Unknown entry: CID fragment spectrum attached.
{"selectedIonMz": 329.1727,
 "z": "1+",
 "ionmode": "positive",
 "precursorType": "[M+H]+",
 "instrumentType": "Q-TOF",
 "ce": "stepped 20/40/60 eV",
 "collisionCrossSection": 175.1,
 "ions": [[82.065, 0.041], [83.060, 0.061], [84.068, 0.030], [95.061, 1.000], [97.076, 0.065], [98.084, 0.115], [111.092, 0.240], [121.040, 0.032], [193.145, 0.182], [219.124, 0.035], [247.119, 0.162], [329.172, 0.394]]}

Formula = C16H20N6O2
Smiles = Cn1ccnc1CN1CCN(Cc2nc(-c3ccco3)no2)CC1
Name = 1-{[3-(furan-2-yl)-1,2,4-oxadiazol-5-yl]methyl}-4-[(1-methyl-1H-imidazol-2-yl)methyl]piperazine
